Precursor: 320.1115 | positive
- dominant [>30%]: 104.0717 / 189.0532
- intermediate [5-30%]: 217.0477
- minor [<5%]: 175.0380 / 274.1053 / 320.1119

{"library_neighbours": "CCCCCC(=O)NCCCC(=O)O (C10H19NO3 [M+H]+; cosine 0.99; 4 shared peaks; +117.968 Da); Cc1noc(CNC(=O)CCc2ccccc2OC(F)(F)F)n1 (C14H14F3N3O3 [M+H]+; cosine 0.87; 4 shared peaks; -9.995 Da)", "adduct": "[M+H]+", "formula": "C14H16F3NO4", "fragments": "274.1053 C13H15F3NO2+; 217.0477 C10H8F3O2+; 189.0532 C9H8F3O+; 104.0717 C4H10NO2+", "rdbe": "6", "groups": "carboxylic acid, amide, benzene ring, trifluoromethyl", "name": "2-methyl-2-{3-[2-(trifluoromethoxy)phenyl]propanamido}propanoic acid", "smiles": "CC(C)(NC(=O)CCc1ccccc1OC(F)(F)F)C(=O)O", "instrument": "Bruker timsTOF Pro 2", "collision_energy": "20 eV", "ccs": "161.8"}
